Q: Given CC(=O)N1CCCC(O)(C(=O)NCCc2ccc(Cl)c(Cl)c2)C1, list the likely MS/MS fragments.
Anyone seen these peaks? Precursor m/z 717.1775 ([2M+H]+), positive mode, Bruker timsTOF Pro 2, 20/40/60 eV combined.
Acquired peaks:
84.082, 4; 299.072, 10; 317.082, 50; 359.092, 100
